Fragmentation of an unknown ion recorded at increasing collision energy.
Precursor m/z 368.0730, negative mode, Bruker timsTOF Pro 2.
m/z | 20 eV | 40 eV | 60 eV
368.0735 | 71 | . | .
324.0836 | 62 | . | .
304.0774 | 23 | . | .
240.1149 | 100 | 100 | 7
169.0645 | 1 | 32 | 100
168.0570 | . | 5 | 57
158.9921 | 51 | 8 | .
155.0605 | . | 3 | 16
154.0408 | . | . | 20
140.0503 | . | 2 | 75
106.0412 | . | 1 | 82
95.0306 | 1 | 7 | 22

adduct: [M-H]-
formula: C15H16FN3O5S
smiles: Cc1c(NS(=O)(=O)c2ccc(C(=O)O)cc2F)cnn1C1CCOC1
name: 3-fluoro-4-{[5-methyl-1-(oxolan-3-yl)-1H-pyrazol-4-yl]sulfamoyl}benzoic acid
